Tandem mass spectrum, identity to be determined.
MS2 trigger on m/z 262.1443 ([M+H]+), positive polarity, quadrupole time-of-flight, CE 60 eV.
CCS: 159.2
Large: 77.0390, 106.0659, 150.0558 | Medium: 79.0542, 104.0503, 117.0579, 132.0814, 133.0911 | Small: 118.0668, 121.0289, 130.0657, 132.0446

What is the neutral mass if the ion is [M+H]+? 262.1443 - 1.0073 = 261.1370 Da.
10 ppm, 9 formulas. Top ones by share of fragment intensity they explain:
C8H19N7OS -0.6 ppm, 75%
C15H19NO3 +2.0 ppm, 98%
C9H20N5O2P +6.0 ppm, 58%
C13H16FN5 -7.5 ppm, 78%
C8H16FN7O2 +7.9 ppm, 72%
Peak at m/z 150.0558: consistent with C8H8NO2+ from C15H19NO3, impossible for C13H16FN5.
best_formula=C15H19NO3 ppm_error=+2.0 rdbe=7
Major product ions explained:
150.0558 C8H8NO2+, loss of C7H12O
133.0911 C9H11N+, loss of C6H9O3
132.0814 C9H10N+, loss of C6H10O3
132.0446 C8H6NO+, loss of C7H14O2
117.0579 C8H7N+, loss of C7H13O3
106.0659 C7H8N+, loss of C8H12O3
104.0503 C7H6N+, loss of C8H14O3
79.0542 C6H7+, loss of C9H13NO3
77.0390 C6H5+, loss of C9H15NO3; phenyl
Interpreted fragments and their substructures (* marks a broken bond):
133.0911 *c1cccc2c1CCCN2*
132.0814 *c1cccc2c1CCCN2*
Correct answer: CCC(C)C(=O)N1CCCc2c(C(=O)O)cccc21 with formula C15H19NO3
